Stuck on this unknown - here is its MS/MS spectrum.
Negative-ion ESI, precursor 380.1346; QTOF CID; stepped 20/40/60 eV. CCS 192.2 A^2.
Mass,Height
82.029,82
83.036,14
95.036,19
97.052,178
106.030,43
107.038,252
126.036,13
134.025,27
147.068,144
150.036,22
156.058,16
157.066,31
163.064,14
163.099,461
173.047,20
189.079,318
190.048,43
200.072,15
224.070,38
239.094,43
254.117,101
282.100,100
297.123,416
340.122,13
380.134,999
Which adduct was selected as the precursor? [M-H]-
Formula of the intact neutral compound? C17H18F3N5O2
Structure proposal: CC1=C(C(=O)Nc2ccc(OCC(F)(F)F)cc2)C(C)n2ncnc2N1C
Substance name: 4,5,7-trimethyl-N-[4-(2,2,2-trifluoroethoxy)phenyl]-4H,7H-[1,2,4]triazolo[1,5-a]pyrimidine-6-carboxamide
